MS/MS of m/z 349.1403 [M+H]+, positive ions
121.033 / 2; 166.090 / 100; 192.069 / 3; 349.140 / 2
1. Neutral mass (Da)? 348.1319
2. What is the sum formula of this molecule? C15H22F2N2O3S
3. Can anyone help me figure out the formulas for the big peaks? 192.069 C7H14NO3S+; 166.090 C6H16NO2S+
4. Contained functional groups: sulfone; urea; benzene ring; aryl fluoride
5. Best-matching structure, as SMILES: CCN(C(=O)NCCc1cccc(F)c1F)C(C)CS(C)(=O)=O
6. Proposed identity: 1-[2-(2,3-difluorophenyl)ethyl]-3-ethyl-3-(1-methanesulfonylpropan-2-yl)urea
7. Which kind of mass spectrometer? Bruker timsTOF Pro 2
8. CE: 20 eV
9. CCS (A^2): 172.2
